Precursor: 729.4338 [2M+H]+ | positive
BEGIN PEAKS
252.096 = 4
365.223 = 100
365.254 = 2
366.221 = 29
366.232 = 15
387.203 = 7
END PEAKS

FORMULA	C23H28N2O2
INSTRUMENT	Bruker timsTOF Pro 2
COLLISION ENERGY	20 eV
